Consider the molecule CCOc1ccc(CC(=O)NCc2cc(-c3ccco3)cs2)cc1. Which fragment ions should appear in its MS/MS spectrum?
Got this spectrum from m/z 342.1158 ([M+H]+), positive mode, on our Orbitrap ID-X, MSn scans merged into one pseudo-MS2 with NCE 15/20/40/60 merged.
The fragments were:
m/z 51.0229 intensiteit 5 | m/z 65.0385 intensiteit 17 | m/z 91.0541 intensiteit 74 | m/z 102.0463 intensiteit 3 | m/z 107.0490 intensiteit 9 | m/z 110.9898 intensiteit 12 | m/z 119.0491 intensiteit 8 | m/z 121.0647 intensiteit 5 | m/z 134.0184 intensiteit 16 | m/z 135.0262 intensiteit 24 | m/z 135.0803 intensiteit 6 | m/z 147.0804 intensiteit 3 | m/z 163.0212 intensiteit 100 | m/z 164.1069 intensiteit 34 | m/z 192.1018 intensiteit 10 | m/z 342.1163 intensiteit 3
